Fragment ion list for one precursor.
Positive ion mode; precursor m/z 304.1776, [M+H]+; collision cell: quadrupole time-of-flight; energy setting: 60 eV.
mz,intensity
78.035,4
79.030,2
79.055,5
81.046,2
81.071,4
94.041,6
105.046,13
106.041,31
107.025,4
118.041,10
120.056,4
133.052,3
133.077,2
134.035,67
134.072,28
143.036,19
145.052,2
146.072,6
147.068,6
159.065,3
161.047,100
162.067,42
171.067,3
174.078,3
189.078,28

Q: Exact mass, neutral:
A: 303.1695
Q: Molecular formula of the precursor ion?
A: C15H22N5O2+
Q: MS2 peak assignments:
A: 189.078 C9H9N4O+; 162.067 C8H8N3O+; 161.047 C7H5N4O+; 143.036 C7H3N4+; 134.072 C7H8N3+; 134.035 C6H4N3O+; 118.041 C6H4N3+; 106.041 C5H4N3+
Q: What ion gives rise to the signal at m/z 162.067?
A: C8H8N3O+
Q: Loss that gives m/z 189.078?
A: C6H13NO
Q: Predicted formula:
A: C15H21N5O2
Q: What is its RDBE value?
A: 8
Q: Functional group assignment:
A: amide, pyrazole
Q: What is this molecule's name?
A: N-(5,5-dimethyloxolan-3-yl)-1'-ethyl-1H,1'H-[3,4'-bipyrazole]-4-carboxamide
Q: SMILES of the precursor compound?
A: CCn1cc(-c2n[nH]cc2C(=O)NC2COC(C)(C)C2)cn1
